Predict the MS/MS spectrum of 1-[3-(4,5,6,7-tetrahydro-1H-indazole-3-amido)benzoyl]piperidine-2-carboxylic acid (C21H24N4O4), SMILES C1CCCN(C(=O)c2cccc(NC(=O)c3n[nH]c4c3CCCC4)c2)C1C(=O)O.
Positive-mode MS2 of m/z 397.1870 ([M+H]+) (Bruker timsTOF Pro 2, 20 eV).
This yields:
W (below 5%): m/z 203.119 [C12H15N2O+]
M (5-30%): m/z 397.188 [C21H25N4O4+]	231.114 [C13H15N2O2+]	351.183 [C20H23N4O2+]
S (above 30% of base peak): m/z 268.109 [C15H14N3O2+]
